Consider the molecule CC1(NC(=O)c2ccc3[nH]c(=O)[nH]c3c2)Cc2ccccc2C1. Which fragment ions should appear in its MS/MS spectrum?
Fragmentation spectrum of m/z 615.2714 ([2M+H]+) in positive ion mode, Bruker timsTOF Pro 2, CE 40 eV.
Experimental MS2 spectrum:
131.086	18	C10H11+
135.056	18	C7H7N2O+
178.062	100	C8H8N3O2+
308.140	62	C18H18N3O2+
